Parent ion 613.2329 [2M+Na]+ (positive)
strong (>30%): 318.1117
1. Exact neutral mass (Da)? 295.1220
2. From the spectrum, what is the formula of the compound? C15H18FNO4
3. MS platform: Bruker timsTOF Pro 2
4. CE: stepped 20/40/60 eV
5. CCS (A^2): 237.4
